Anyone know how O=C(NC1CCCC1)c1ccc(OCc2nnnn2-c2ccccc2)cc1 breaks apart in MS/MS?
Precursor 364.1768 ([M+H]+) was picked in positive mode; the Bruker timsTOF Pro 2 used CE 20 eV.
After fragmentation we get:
107.0499 0.13 (C7H7O+)
121.0293 0.11 (C7H5O2+)
131.0614 0.62
132.0689 0.47
138.0558 0.28 (C7H8NO2+)
150.0558 0.29 (C8H8NO2+)
206.1182 0.40 (C12H16NO2+)
218.1183 0.86 (C13H16NO2+)
239.0824 0.06
245.1293 0.10
251.0814 0.17
279.0879 0.26 (C15H11N4O2+)
364.1772 1.00 (C20H22N5O2+)
Ion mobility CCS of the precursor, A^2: 200.6
